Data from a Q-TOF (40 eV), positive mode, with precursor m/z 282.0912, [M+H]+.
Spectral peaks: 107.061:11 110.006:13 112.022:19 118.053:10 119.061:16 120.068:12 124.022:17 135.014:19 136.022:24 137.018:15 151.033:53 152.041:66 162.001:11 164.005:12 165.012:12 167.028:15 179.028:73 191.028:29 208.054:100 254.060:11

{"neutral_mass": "281.0834", "precursor_ion": "C12H16N3O3S+", "fragments": "208.054 C9H10N3OS+, 179.028 C8H7N2OS+, 152.041 C7H8N2S+", "neutral_losses": "C3H6O2 (C3H6O2 (methyl acetate or propionic acid)) to 208.054", "formula": "C12H15N3O3S", "rdbe": "7", "groups": "ester, amide, thiophene, pyrazole", "smiles": "CCOC(=O)CNC(=O)c1cc2c(C)nn(C)c2s1"}
